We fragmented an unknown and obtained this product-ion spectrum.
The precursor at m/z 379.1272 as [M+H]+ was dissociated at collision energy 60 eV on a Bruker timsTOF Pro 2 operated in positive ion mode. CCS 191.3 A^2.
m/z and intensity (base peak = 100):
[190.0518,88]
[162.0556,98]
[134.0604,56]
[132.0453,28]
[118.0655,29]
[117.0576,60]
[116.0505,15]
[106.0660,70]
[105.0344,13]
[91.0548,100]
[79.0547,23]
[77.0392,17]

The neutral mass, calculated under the [M+H]+ assumption, is 379.1272 - 1.0073 = 378.1199 Da.
Of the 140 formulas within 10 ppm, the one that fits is C19H17F3N2O3 (+2.1 ppm, RDBE 11).
Top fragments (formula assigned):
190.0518 C10H8NO3+, loss of C9H10F3N
134.0604 C8H8NO+, loss of C11H10F3NO2
118.0655 C8H8N+, loss of C11H10F3NO3
117.0576 C8H7N+, loss of C11H11F3NO3
91.0548 C7H7+, loss of C12H11F3N2O3; benzyl/tropylium
Hence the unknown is O=C(Nc1ccccc1CCC(F)(F)F)c1cccc(N2CCOC2=O)c1, corresponding to C19H17F3N2O3.
